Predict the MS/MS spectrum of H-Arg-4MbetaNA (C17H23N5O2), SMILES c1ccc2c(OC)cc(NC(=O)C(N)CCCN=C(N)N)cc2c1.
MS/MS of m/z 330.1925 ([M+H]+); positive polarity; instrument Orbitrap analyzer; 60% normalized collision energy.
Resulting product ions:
'60.0554': 7 | '70.0649': 100 | '112.0867': 7 | '143.0730': 2 | '174.0916': 8 | '212.0712': 2
